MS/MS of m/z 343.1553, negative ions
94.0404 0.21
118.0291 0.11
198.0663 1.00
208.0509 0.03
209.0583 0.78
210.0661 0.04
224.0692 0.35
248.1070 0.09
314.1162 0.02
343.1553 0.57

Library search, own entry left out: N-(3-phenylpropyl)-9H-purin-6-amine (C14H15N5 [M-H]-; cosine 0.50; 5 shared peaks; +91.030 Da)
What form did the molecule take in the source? [M-H]-
Composition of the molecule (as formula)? C21H20N4O
Annotate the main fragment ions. 224.0692 C12H8N4O-, 210.0661 C12H8N3O-, 209.0583 C12H7N3O-
Functional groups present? phenol, aniline nitrogen, benzene ring, imidazole
What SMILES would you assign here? c1(CC)cccc(C)c1Nc1c(-c2ccccc2O)nc2cnccn12
Instrument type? Orbitrap ID-X
CE: NCE 45%
